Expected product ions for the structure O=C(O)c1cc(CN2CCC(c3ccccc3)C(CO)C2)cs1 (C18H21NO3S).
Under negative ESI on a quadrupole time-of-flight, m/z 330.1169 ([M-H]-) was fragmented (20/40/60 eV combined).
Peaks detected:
286.1263(100), 131.0859(24), 256.1160(21), 284.1096(13), 268.1175(12), 82.9947(7), 208.0782(5), 143.0867(4), 330.1167(3), 91.0548(2)
CCS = 202.6
